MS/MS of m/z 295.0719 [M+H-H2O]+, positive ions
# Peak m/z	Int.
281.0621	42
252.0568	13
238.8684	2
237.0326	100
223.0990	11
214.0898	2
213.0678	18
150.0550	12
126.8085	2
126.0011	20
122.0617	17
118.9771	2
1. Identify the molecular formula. C11H15F3N2O3S
2. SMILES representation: COCCN(CC(O)C(F)(F)F)C(=O)c1cc(C)sn1
3. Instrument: Bruker timsTOF Pro 2
4. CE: 40 eV
5. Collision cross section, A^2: 161.1
